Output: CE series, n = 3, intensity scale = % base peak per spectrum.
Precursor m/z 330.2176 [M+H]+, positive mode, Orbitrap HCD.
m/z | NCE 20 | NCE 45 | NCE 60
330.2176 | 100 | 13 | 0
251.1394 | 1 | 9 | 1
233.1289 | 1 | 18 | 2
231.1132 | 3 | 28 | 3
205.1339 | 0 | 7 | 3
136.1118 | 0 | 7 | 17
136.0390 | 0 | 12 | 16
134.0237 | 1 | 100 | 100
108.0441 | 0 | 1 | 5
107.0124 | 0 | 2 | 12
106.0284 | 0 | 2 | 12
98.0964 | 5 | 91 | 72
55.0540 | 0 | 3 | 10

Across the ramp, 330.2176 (C19H28N3O2+) is the base peak at the low end and 134.0237 (C7H4NO2+) at the high end.
Assigned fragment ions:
233.1289 C13H17N2O2+, 231.1132 C13H15N2O2+, 136.0390 C7H6NO2+, 134.0237 C7H4NO2+, 106.0284 C6H4NO+, 98.0964 C6H12N+, 55.0540 C4H7+
Anyone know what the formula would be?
C19H27N3O2
Identify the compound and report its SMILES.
O=C(c1cncc(C(=O)N2CCCCCC2)c1)N1CCCCCC1
Any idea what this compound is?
1-[5-(azepane-1-carbonyl)pyridine-3-carbonyl]azepane
